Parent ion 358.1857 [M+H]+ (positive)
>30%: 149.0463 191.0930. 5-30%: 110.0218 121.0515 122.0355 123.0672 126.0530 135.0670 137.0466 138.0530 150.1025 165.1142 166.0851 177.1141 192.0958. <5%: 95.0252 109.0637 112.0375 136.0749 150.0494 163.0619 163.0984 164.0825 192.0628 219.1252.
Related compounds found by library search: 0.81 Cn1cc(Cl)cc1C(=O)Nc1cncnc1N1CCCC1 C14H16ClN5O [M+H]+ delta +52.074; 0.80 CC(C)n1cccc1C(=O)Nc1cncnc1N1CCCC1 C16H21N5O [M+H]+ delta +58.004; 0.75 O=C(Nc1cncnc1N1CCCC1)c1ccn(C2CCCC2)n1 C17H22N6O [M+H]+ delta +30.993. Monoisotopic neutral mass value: 357.1776. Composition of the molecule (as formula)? C16H22F3N5O. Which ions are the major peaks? 191.0930 C9H11N4O+; 166.0851 C7H11F3N+; 149.0463 C6H5N4O+; 138.0530 C5H7F3N+; 137.0466 C5H5N4O+; 126.0530 C4H7F3N+; 122.0355 C5H4N3O+; 110.0218 C3H3F3N+. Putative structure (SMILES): O=C(Nc1cncnc1N1CCCC1)C1CCCN(CC(F)(F)F)C1. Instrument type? Bruker timsTOF Pro 2. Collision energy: 60 eV. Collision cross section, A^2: 176.9.
